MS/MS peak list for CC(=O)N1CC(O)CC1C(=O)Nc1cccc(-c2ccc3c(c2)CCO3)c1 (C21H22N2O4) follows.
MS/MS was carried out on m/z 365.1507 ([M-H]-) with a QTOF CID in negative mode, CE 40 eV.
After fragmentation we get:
323.1413 (24), 305.1302 (11), 210.0924 (100)
